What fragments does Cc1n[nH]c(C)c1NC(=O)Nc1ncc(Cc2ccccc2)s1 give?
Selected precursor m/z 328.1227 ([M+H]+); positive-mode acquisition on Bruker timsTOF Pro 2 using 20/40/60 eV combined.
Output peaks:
91.0552|0.25 <C7H7+>
95.0613|0.08 <C5H7N2+>
112.0878|0.10 <C5H10N3+>
115.0552|0.02
138.0670|0.35 <C6H8N3O+>
191.0645|1.00 <C10H11N2S+>
217.0439|0.09 <C11H9N2OS+>
328.1236|0.17 <C16H18N5OS+>
Ion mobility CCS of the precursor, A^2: 182.5
